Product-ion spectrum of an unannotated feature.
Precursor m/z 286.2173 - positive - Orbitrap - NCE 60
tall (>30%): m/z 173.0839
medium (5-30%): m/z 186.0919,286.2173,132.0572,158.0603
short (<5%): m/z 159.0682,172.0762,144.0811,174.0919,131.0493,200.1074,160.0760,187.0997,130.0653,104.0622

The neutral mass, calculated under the [M+H]+ assumption, is 286.2173 - 1.0073 = 285.2100 Da.
Searched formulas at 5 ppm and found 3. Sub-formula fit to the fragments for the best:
C16H28FNO2 -1.3 ppm, 0%
C19H27NO +2.7 ppm, 100%
C9H25F2N7O +4.1 ppm, 10%
Top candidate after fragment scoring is C19H27NO at +2.7 ppm with RDBE 7.
Interpreting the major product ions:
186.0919 C12H12NO+, loss of C7H16
173.0839 C11H11NO+, loss of C8H17
172.0762 C11H10NO+, loss of C8H18
159.0682 C10H9NO+, loss of C9H19
158.0603 C10H8NO+, loss of C9H20
144.0811 C10H10N+, loss of C9H18O
Putative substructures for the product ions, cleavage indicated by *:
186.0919 *CCc1cc(=O)c2ccccc2n1C
173.0839 *Cc1cc(=O)c2ccccc2n1C
172.0762 *Cc1cc(=O)c2ccccc2n1C
159.0682 *c1cc(=O)c2ccccc2n1C
Top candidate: 1-Methyl-2-nonylquinolin-4(1H)-one, C19H27NO, SMILES CCCCCCCCCc1cc(=O)c2ccccc2n1C
Ontology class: Quinolones and derivatives
